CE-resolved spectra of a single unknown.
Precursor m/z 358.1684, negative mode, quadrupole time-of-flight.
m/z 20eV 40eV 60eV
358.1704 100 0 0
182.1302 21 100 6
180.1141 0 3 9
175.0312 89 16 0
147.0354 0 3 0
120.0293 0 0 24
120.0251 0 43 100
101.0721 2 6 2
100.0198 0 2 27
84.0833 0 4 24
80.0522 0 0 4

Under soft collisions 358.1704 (C18H21FN5O2-) leads; under hard collisions 120.0251 (C7H3FN-) leads.
adduct	[M-H]-
fragments	182.1302 C9H16N3O-, 175.0312 C9H4FN2O-, 120.0251 C7H3FN-, 100.0198 C7H2N-, 84.0833 C5H10N-
formula	C18H22FN5O2
smiles	CC(C)N1C(=O)NC2CN(C(=O)NCc3ccc(C#N)c(F)c3)CCC21
